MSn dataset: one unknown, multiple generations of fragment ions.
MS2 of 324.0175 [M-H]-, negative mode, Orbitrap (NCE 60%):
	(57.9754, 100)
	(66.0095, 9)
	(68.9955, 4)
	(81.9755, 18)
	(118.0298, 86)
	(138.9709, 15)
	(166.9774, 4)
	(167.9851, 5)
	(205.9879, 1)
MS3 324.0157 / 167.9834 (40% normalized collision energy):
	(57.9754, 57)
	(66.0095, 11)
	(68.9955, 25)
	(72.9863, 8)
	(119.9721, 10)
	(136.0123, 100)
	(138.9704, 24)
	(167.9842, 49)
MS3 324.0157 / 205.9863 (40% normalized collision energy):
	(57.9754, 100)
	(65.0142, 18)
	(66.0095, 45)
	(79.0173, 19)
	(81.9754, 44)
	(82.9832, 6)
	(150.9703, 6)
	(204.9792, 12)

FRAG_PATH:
C12H5F3N5OS-, minus C7H4NO gives C5HF3N4S-
1. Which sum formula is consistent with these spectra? C12H6F3N5OS
2. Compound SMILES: FC(F)(F)c1nnc2sc(Cc3noc4ccccc34)nn12
